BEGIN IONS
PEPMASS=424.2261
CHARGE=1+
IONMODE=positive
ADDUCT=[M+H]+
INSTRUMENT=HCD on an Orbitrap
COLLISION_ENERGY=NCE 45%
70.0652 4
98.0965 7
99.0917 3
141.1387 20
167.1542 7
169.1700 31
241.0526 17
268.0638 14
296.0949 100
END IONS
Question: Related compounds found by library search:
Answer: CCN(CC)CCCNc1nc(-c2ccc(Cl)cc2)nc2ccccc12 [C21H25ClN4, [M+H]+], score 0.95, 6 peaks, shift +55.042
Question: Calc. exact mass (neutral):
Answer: 423.2190
Question: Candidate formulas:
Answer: C11H31F2N9O4S (+0.1 ppm), C24H30ClN5 (-0.4 ppm), C13H29N9O7 (-0.4 ppm); 47 CHNOPSFCl formulas within 5 ppm
Question: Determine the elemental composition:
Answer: C24H30ClN5
Question: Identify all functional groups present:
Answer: tertiary amine; benzene ring; piperazine; pyrimidine; aryl chloride
Question: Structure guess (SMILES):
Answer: CCCN1CCN(CCCNc2nc(-c3ccc(Cl)cc3)nc3ccccc23)CC1
